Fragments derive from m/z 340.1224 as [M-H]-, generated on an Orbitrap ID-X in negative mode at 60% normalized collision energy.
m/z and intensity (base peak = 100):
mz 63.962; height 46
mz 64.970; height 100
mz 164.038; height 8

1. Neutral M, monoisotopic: 341.1297
2. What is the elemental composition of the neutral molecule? C16H23NO5S
3. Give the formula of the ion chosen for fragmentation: C16H22NO5S-
4. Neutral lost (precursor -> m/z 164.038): C11H12O2
5. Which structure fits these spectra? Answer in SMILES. Cc1cc(C)c(S(=O)(=O)N(C)C2CCOC2)c(C)c1CC(=O)O
